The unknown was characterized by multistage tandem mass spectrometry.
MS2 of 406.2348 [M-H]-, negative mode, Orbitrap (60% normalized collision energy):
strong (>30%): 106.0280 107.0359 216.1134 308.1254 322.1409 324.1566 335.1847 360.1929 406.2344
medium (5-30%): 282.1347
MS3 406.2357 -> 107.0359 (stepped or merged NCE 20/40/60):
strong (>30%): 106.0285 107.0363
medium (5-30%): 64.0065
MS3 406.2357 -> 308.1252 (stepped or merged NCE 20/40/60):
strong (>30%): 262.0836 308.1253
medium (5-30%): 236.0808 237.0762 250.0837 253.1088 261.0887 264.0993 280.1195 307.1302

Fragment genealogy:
C22H28N7O- -(C7H14)-> C15H14N7O-
1. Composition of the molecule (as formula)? C22H29N7O
2. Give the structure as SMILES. Cc1cc(N2CCOCC2)ccc1Nc1nc(NC2CCCCC2)c2[nH]cnc2n1
